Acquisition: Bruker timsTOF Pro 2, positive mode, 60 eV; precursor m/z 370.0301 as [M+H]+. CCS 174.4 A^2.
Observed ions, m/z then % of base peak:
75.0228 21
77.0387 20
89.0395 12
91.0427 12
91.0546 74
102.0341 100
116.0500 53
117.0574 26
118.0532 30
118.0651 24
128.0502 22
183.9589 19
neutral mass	369.0225
precursor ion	C16H13BrN5O+
formula	C16H12BrN5O
groups	nitrile, benzene ring, aryl bromide
smiles	N#Cc1cccc(OCCn2nnc(-c3ccc(Br)cc3)n2)c1
